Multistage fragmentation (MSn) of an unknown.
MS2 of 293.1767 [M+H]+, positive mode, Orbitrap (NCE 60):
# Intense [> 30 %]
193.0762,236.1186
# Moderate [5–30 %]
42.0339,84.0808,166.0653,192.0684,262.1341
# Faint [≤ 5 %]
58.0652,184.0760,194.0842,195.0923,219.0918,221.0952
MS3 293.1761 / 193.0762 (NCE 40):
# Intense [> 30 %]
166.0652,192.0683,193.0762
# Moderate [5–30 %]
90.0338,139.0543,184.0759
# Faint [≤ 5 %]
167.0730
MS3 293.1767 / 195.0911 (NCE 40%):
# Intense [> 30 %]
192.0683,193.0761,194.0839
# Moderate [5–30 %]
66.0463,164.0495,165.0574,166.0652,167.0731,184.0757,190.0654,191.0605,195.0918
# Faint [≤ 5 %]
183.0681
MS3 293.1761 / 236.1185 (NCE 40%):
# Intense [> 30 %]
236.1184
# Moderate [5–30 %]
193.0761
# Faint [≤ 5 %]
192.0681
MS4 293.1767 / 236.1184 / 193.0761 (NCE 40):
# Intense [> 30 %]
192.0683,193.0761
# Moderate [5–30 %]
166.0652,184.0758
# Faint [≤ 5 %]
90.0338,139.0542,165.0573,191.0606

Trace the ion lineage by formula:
C18H21N4+, minus C5H12N2 gives C13H9N2+
C18H21N4+, minus C5H10N2 gives C13H11N2+
C18H21N4+, minus C3H7N gives C15H14N3+, minus C2H5N gives C13H9N2+
- MolecularFormula: C18H20N4
- Name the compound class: Organoheterocyclic compounds > Benzodiazepines > Dibenzodiazepines
- SMILES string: CN1CCN(C2=Nc3ccccc3Nc3ccccc32)CC1
- Which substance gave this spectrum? Deschloroclozapine
